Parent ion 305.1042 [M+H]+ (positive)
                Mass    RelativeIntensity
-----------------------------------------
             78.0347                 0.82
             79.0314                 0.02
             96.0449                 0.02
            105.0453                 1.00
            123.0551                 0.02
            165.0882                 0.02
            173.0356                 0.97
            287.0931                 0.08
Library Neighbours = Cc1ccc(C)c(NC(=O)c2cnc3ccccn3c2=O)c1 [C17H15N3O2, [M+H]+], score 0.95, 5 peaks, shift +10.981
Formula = C17H12N4O2
Fragments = 287.0931 C17H11N4O+, 173.0356 C9H5N2O2+
Smiles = O=C(Nc1cccc2[nH]ccc12)c1cnc2ccccn2c1=O
Instrument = Bruker timsTOF Pro 2
Collision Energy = 40 eV
Ccs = 167.7
